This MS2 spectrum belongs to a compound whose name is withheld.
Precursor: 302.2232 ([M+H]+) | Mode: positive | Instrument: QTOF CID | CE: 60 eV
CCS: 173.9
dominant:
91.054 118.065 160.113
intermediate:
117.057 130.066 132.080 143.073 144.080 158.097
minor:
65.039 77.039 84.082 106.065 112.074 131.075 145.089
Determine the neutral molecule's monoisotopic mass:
301.2154
Parent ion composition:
C18H28N3O+
Give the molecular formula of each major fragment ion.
160.113 C11H14N+; 158.097 C11H12N+; 118.065 C8H8N+; 117.057 C8H7N+; 91.054 C7H7+
What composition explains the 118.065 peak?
C8H8N+
If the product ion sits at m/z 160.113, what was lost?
C7H14N2O
Characteristic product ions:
91.054 = benzyl/tropylium; 84.082 = tetrahydropyridinium (piperidine type)
Molecular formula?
C18H27N3O
Unsaturation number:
7
Substructures:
amide; secondary amine; aniline nitrogen; benzene ring; piperidine; pyrrolidine
Canonical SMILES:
C(c1ccccc1N1CCCC1)N(C)C(=O)C1CCNCC1
Compound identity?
N-methyl-N-{[2-(pyrrolidin-1-yl)phenyl]methyl}piperidine-4-carboxamide
